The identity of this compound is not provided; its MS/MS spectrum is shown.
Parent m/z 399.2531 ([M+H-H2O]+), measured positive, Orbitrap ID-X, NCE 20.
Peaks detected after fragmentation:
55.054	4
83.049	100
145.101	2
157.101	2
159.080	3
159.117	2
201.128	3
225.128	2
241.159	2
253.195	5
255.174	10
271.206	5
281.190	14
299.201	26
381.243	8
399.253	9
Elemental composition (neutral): C25H36O5
Biosynthetic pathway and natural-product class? Terpenoids > Sesquiterpenoids
Molecular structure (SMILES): CC(C)=CCCC1(C)C=CC(OC(=O)C=C(C)C)C(C)(O)C=CC(=O)C(CO)=CC1
Common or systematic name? vibsanin B
